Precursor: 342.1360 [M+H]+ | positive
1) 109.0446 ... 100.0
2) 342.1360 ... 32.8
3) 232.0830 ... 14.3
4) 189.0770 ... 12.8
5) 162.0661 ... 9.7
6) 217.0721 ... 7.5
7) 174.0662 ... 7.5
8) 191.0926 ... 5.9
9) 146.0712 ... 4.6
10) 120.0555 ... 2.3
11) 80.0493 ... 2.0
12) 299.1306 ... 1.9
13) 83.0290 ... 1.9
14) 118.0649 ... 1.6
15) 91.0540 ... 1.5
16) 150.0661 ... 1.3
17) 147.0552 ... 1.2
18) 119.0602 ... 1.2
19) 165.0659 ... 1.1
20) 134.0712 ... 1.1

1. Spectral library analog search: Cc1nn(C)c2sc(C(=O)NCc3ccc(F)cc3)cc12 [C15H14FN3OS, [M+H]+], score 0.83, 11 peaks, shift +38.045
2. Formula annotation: C17H16FN5O2
3. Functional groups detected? urea, benzene ring, pyrazole, pyrimidine, aryl fluoride
4. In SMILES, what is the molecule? O=C(NCc1ccc(F)cc1)N1CCc2nc3cc[nH]n3c(=O)c2C1
5. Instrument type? Orbitrap ID-X
6. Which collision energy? NCE 20/30/60 merged
